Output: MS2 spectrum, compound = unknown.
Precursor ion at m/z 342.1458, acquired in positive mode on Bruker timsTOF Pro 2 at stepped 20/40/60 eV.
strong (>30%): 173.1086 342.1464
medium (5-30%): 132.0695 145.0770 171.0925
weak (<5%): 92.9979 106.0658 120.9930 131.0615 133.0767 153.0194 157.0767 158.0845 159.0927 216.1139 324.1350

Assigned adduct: [M+H]+. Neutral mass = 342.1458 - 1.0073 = 341.1385 Da.
Even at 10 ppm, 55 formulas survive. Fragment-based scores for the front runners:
C11H19N9O2S +0.8 ppm, 99%
C18H19N3O4 +2.8 ppm, 100%
C16H21F2N3OS +3.5 ppm, 99%
Of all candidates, C18H19N3O4 explains the product ions best (+2.8 ppm, RDBE 11).
Sub-formulas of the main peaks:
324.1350 C18H18N3O3+, loss of water (H2O)
173.1086 C11H13N2+, loss of C7H7NO4
171.0925 C11H11N2+, loss of C7H9NO4
145.0770 C9H9N2+, loss of C9H11NO4
133.0767 C8H9N2+, loss of C10H11NO4
132.0695 C8H8N2+, loss of C10H12NO4
131.0615 C8H7N2+, loss of C10H13NO4
Answer: methyl 5-{[3-(1-methyl-1H-1,3-benzodiazol-2-yl)propyl]carbamoyl}furan-3-carboxylate; C18H19N3O4; COC(=O)c1coc(C(=O)NCCCc2nc3ccccc3n2C)c1
